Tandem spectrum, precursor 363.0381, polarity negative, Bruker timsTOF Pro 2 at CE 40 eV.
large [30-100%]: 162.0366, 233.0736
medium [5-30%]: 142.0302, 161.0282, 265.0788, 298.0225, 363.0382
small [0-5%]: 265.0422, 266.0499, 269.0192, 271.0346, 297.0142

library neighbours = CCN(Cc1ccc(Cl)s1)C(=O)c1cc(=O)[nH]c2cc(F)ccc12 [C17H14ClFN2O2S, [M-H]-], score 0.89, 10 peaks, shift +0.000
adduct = [M-H]-
neutral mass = 364.0449
candidate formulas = C17H14ClFN2O2S (+1.4 ppm), C17H16O5S2 (+4.0 ppm), C10H17Cl2F2N4O2P (+5.4 ppm), C14H15ClF6S (-9.2 ppm); 160 CHNOPSFCl formulas within 10 ppm
formula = C17H14ClFN2O2S
fragments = 297.0142 C15H6FN2O2S-, 271.0346 C14H8FN2OS-, 233.0736 C12H10FN2O2-, 162.0366 C9H5FNO-, 142.0302 C9H4NO-
groups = amide; benzene ring; pyridine; thiophene; aryl fluoride; aryl chloride
smiles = CCN(Cc1ccc(Cl)s1)C(=O)c1cc(=O)[nH]c2ccc(F)cc12
